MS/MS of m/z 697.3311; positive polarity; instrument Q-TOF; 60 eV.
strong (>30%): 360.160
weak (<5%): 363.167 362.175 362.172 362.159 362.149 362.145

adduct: [2M+Na]+
formula: C18H27NO3S
